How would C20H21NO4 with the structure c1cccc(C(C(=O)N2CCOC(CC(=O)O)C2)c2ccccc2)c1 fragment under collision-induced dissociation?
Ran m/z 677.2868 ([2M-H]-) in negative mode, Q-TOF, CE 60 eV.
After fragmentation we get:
[100.0749:8];
[144.0666:100];
[167.0883:47]
Collision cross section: 255.3
